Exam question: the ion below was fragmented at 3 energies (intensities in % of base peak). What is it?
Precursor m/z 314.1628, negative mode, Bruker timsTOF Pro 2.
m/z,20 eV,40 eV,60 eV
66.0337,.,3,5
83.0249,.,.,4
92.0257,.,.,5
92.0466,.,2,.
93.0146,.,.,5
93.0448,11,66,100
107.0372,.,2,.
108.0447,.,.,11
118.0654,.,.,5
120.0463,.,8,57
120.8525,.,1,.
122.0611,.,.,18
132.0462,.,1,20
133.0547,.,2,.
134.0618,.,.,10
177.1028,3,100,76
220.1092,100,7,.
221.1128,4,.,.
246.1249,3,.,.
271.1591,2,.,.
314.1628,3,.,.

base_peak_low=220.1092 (C11H14N3O2-); base_peak_high=93.0448 (C5H5N2-)
Question: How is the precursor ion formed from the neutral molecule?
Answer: [M-H]-
Question: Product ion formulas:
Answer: 220.1092 C11H14N3O2-, 177.1028 C10H13N2O-, 134.0618 C8H8NO-, 132.0462 C8H6NO-, 122.0611 C7H8NO-, 120.0463 C7H6NO-, 108.0447 C6H6NO-, 93.0448 C5H5N2-
Question: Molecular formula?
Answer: C16H21N5O2
Question: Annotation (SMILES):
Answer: CC(NC(=O)N1CCN(c2cccc(O)c2)CC1)c1cn[nH]c1
